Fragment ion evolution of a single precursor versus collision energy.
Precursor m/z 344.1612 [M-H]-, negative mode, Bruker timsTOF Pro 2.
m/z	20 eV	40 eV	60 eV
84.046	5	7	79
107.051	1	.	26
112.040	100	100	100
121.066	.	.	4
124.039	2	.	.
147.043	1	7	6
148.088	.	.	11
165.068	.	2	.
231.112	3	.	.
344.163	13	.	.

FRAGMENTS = 148.088 C8H10N3-, 112.040 C5H6NO2-, 107.051 C7H7O-, 84.046 C4H6NO-
FORMULA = C18H23N3O4
SMILES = CNC(=O)C1CC(=O)N(C2CN(C(=O)COc3ccc(C)cc3)C2)C1
NAME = N-methyl-1-{1-[2-(4-methylphenoxy)acetyl]azetidin-3-yl}-5-oxopyrrolidine-3-carboxamide
